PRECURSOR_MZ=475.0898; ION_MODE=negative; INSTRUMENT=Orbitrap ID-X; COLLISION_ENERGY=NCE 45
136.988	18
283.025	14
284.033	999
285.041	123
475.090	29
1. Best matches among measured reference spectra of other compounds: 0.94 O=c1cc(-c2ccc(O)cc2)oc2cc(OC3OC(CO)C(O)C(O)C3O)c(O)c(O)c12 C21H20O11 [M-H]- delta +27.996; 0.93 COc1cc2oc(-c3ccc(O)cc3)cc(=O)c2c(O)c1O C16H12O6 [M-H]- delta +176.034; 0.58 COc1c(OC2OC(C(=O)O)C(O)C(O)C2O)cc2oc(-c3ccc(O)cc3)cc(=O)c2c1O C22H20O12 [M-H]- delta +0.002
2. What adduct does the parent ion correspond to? [M-H]-
3. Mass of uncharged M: 476.0955
4. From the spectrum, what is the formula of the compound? C22H20O12
5. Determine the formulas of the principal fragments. 285.041 C15H9O6-; 284.033 C15H8O6-
6. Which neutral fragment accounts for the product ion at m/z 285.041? C7H10O6
7. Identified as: Scutellarin methylester
8. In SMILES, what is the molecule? COC(=O)C1OC(Oc2cc3oc(-c4ccc(O)cc4)cc(=O)c3c(O)c2O)C(O)C(O)C1O
9. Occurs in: Scoparia dulcis
